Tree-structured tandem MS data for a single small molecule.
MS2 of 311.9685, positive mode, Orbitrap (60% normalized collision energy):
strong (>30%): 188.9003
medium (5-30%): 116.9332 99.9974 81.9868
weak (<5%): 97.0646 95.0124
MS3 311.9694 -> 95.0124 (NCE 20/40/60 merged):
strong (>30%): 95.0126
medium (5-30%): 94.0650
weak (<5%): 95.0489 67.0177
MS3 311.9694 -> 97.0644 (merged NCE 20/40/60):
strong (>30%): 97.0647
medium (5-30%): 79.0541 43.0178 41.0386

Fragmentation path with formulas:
C12H11BrNO2S+ -(C7H8BrNS)-> C5H3O2+
C12H11BrNO2S+ -(C6H2BrNOS)-> C6H9O+
{"adduct": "[M+H-H2O]+", "formula": "C12H12BrNO3S", "smiles": "c1(C(C)(O)CNC(=O)c2cc(Br)cs2)ccco1"}
